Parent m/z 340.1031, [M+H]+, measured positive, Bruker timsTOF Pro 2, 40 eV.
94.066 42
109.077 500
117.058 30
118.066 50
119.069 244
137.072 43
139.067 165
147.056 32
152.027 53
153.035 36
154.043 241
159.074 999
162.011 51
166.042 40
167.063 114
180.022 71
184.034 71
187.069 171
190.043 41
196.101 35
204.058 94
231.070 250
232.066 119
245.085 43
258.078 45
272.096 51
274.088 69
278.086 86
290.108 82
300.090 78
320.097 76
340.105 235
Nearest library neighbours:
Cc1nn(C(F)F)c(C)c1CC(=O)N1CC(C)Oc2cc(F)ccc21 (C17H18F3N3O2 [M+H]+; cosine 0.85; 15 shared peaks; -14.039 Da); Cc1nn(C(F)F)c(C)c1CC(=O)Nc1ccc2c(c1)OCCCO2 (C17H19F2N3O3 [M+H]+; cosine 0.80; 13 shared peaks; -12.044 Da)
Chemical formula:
C16H16ClF2N3O
Determine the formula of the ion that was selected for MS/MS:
C16H17ClF2N3O+
What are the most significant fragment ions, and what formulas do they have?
320.097 C16H16ClFN3O+, 300.090 C16H15ClN3O+, 180.022 C9H7ClNO+, 159.074 C7H9F2N2+
Proper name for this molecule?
1-(4-chloro-2,3-dihydro-1H-indol-1-yl)-2-[1-(difluoromethyl)-3,5-dimethyl-1H-pyrazol-4-yl]ethan-1-one
What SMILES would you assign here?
Cc1nn(C(F)F)c(C)c1CC(=O)N1CCc2c(Cl)cccc21
